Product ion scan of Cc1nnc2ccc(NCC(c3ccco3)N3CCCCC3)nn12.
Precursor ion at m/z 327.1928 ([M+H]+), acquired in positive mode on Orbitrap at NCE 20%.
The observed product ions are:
86.0963   10 C5H12N+,
214.1086   5 C11H12N5+,
242.1033   100 C12H12N5O+,
327.1923   6 C17H23N6O+
